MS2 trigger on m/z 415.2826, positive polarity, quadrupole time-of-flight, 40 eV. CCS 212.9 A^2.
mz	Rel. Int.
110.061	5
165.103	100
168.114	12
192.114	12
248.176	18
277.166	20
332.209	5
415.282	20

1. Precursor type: [M+H]+
2. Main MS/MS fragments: 277.166 C14H21N4O2+; 248.176 C14H22N3O+; 165.103 C9H13N2O+
3. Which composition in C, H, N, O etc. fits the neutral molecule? C22H34N6O2
4. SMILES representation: CC(C)N(C)c1cnn(C2CCCN(C(=O)c3cc(C(C)(C)C)nn3C)C2)c(=O)c1
